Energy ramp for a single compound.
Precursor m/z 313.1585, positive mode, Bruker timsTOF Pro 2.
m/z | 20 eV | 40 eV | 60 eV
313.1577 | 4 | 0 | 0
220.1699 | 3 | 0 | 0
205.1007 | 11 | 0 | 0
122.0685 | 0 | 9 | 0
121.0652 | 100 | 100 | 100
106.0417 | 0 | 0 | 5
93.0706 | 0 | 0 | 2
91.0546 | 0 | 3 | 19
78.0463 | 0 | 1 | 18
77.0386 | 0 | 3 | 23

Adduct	[M+H]+
Fragments	205.1007 C8H17N2O2S+, 121.0652 C8H9O+, 91.0546 C7H7+, 78.0463 C6H6+, 77.0386 C6H5+
Formula	C15H24N2O3S
Smiles	C1CCC(C)CN1S(=O)(=O)N(C)Cc1ccc(OC)cc1
